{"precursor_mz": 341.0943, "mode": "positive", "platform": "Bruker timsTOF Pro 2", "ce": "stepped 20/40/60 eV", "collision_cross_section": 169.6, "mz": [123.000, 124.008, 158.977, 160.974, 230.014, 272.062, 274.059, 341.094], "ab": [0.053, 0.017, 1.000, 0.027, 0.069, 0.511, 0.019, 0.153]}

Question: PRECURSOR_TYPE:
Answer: [M+H]+
Question: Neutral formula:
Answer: C15H18Cl2N4O
Question: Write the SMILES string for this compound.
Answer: CC(C)N(Cc1ccc(Cl)c(Cl)c1)C(=O)CCn1cncn1
